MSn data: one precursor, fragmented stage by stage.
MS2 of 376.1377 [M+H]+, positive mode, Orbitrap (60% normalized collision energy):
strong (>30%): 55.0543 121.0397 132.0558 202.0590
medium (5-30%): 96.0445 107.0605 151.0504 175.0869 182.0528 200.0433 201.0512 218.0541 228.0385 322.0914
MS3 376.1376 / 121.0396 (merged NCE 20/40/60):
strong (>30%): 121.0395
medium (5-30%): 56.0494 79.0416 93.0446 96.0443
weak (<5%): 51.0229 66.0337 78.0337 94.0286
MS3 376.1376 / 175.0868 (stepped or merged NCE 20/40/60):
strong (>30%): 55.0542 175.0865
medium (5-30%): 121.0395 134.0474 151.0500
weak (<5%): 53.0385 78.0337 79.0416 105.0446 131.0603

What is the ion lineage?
C18H17F3N5O+, minus C12H12F3N3 gives C6H5N2O+
C18H17F3N5O+, minus C8H6F3N3 gives C10H11N2O+
Question: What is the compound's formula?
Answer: C18H16F3N5O
Question: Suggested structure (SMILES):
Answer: Cn1c(C(F)(F)F)nc2cncc(C(=O)N(CC3CC3)c3cccnc3)c21
